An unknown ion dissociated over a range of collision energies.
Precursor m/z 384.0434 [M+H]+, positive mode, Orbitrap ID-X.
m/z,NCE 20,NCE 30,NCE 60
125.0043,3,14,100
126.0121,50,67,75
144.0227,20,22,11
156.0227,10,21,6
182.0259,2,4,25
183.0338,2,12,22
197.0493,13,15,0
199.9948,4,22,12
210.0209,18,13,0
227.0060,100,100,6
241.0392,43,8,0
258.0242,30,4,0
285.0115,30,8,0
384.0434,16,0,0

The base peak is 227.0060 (C7H7N4OS2+) when the collision energy is low and 125.0043 (C4H3N3S+) when it is high.
- Interpreted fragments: 285.0115 C9H9N4O3S2+; 241.0392 C8H9N4O3S+; 227.0060 C7H7N4OS2+; 197.0493 C7H9N4OS+; 183.0338 C6H7N4OS+; 156.0227 C5H6N3OS+; 144.0227 C4H6N3OS+; 126.0121 C4H4N3S+
- Assigned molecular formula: C13H13N5O5S2
- Compound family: Lactams / Beta lactams
- Translate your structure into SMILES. CON=C(C(=O)NC1C(=O)N2C(C(=O)O)=CCSC12)c1csc(N)n1
- Which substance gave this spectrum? ceftizoxime
